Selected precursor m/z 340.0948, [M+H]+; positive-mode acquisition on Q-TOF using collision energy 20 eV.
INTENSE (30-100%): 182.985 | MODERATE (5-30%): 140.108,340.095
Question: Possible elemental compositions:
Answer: C16H18ClNO5 (+0.5 ppm), C14H23ClFNOS2 (-5.4 ppm), C9H14F5N3O5 (+6.4 ppm), C19H14FNO4 (-9.3 ppm), C10H16F2N5O4P (-9.7 ppm); 86 CHNOPSFCl formulas within 10 ppm
Question: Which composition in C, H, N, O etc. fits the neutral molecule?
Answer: C16H18ClNO5
Question: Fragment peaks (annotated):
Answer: 182.985 C8H4ClO3+; 140.108 C8H14NO+
Question: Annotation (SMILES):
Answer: c1c(C(=O)N2CCCCC2CCC(=O)O)cc2c(c1Cl)OCO2
